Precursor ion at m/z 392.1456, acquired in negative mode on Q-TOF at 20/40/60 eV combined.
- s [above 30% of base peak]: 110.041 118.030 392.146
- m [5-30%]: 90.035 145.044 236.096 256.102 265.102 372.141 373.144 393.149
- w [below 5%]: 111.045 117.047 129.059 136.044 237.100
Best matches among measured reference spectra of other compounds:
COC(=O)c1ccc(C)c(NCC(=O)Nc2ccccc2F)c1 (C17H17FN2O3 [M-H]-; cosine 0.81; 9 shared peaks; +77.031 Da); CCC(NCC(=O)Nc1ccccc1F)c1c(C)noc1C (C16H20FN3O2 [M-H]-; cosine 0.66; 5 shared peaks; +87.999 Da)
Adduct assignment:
[M-H]-
Composition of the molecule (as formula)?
C19H24FN3O3S
Which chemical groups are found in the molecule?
amide; aniline nitrogen; sulfonamide; benzene ring; aryl fluoride
Which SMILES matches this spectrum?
CCN(CC)S(=O)(=O)c1cc(NCC(=O)Nc2ccccc2F)ccc1C
